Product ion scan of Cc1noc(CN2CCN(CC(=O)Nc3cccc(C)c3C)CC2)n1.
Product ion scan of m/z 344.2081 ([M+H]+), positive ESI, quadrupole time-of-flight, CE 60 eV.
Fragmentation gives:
        mass/charge  Relative intensity          assignment
===========================================================
            70.0654                  12              C4H8N+
            82.0651                  28              C5H8N+
            83.0605                  41             C4H7N2+
            97.0766                  32             C5H9N2+
            98.0843                 100            C5H10N2+
           111.0922                  77            C6H11N2+
           134.0971                  18             C9H12N+
           160.0763                  21           C10H10NO+
